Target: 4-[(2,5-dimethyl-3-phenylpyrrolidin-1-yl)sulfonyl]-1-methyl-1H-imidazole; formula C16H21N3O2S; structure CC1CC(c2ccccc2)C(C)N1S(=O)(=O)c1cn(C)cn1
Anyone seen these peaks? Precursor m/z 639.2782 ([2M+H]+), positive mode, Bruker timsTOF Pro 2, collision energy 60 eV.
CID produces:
ms2 = [(105.071, 5, "C8H9+"), (117.070, 100, "C9H9+"), (132.081, 2, "C9H10N+"), (145.007, 51, "C4H5N2O2S+"), (145.102, 2, "C11H13+"), (159.117, 44, "C12H15+"), (162.033, 31, "C4H8N3O2S+"), (188.049, 75, "C6H10N3O2S+")]
Collision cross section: 242.3
